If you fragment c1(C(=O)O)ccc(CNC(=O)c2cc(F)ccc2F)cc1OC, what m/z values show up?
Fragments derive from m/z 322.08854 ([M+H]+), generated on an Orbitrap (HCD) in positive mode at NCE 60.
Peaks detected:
peak	Ion m/z	rel_int	annotation
1	79.05376	0.02	C6H7+
2	89.03801	0.05	C7H5+
3	91.05373	0.06	C7H7+
4	95.04868	0.03	C6H7O+
5	106.06445	0.02	C7H8N+
6	119.04862	0.03	C8H7O+
7	122.03572	0.03	C7H6O2+
8	131.02989	0.02
9	134.05943	0.07	C8H8NO+
10	135.04350	0.08	C8H7O2+
11	137.05913	0.12	C8H9O2+
12	141.01402	1.00
